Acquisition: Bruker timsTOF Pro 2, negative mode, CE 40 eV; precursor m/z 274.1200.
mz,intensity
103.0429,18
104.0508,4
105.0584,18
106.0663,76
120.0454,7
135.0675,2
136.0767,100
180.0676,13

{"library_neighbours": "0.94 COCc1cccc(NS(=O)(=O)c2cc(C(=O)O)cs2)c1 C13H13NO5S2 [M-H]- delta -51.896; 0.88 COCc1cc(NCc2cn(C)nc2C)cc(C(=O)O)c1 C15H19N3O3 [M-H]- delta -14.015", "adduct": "[M-H]-", "neutral_mass": "275.1270", "formula": "C14H17N3O3", "fragments": "180.0676 C9H10NO3-; 136.0767 C8H10NO-; 120.0454 C7H6NO-; 106.0663 C7H8N-; 105.0584 C7H7N-; 104.0508 C7H6N-; 103.0429 C7H5N-", "smiles": "COCc1cc(NCc2c[nH]nc2C)cc(C(=O)O)c1"}
